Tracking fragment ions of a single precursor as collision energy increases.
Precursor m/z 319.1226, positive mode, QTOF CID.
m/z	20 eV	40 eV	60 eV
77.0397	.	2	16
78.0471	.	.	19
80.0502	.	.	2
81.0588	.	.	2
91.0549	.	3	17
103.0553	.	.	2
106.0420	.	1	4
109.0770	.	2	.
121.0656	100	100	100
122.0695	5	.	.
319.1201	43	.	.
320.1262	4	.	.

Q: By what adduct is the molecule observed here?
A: [M+H]+
Q: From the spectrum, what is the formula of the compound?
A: C15H18N4O2S
Q: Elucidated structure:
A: COc1ccc(CN2CCC2C(=O)Nc2nnc(C)s2)cc1
